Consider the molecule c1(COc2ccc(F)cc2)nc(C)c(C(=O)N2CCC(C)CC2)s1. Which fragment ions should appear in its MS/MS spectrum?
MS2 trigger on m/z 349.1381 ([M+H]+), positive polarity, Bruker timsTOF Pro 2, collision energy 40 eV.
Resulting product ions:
+++ (above 30% of base peak): 98.097 [C6H12N+]; 112.022 [C5H6NS+]; 113.029 [C5H7NS+]; 139.009; 238.114 | ++ (5-30%): 110.097 [C7H12N+]; 111.014; 140.016 [C6H6NOS+]; 141.024 [C6H7NOS+]; 164.108; 209.111 | + (below 5%): 72.003; 100.022 [C4H6NS+]; 100.112 [C6H14N+]; 126.092 [C7H12NO+]; 237.107
